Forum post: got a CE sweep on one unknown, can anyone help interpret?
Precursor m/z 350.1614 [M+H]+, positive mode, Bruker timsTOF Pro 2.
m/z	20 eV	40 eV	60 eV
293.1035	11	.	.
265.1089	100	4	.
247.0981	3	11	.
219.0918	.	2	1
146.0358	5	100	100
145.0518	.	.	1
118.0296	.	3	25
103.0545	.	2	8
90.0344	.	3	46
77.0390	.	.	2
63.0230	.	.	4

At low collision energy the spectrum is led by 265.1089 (C15H13N4O+); at high energy, 146.0358 (C7H4N3O+) takes over.
FRAGMENTS	293.1035 C16H13N4O2+; 265.1089 C15H13N4O+; 247.0981 C15H11N4+; 146.0358 C7H4N3O+; 90.0344 C6H4N+
FORMULA	C19H19N5O2
SMILES	O=C(NC(Cc1ccccc1)C(=O)NC1CC1)c1cccc2nn[nH]c12
NAME	2-[(1H-1,2,3-benzotriazol-7-yl)formamido]-N-cyclopropyl-3-phenylpropanamide
